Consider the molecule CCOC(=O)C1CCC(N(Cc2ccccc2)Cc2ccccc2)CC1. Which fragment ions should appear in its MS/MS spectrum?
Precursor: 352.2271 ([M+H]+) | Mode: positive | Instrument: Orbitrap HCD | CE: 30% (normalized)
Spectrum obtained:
81.0698, 96 C6H9+; 91.0542, 100 C7H7+; 106.0651, 5 C7H8N+; 109.0648, 51 C7H9O+; 127.0754, 10 C7H11O2+; 155.1067, 57 C9H15O2+; 181.1014, 19 C14H13+; 198.1279, 29 C14H16N+; 260.1649, 9 C16H22NO2+; 352.2273, 21 C23H30NO2+
